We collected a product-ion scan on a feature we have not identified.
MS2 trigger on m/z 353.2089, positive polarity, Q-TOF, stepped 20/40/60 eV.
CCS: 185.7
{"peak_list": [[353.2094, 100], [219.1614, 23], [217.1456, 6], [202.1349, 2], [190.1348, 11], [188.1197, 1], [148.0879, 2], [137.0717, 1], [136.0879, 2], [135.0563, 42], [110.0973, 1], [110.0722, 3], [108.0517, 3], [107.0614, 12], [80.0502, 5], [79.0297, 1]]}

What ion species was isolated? [M+H]+
What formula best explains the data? C19H24N6O
Assigned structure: CCc1ncncc1C(=O)N1CC(c2nc(C3CC3)n[nH]2)C(C2CC2)C1
